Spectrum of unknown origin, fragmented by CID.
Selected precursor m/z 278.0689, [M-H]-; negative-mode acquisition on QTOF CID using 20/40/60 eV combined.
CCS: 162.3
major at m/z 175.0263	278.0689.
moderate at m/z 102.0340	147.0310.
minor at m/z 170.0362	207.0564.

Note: [M-H]- assumed; M = 278.0689 + 1.0073 = 279.0762 Da.
Formula: C14H9N5O2, +2.0 ppm, RDBE 13 (one of 29 candidates at 10 ppm).
Key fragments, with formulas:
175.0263 C7H3N4O2-, loss of C7H5N
147.0310 C6H3N4O-, loss of C8H5NO
102.0340 C7H4N-, loss of C7H4N4O2
Putative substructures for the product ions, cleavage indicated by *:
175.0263 *C(=O)Nc1nnc(-c2ccoc2)[nH]1
147.0310 *Nc1nnc(-c2ccoc2)[nH]1
102.0340 *c1ccc(C#N)cc1
Match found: C14H9N5O2 / N#Cc1ccc(C(=O)Nc2nnc(-c3ccoc3)[nH]2)cc1
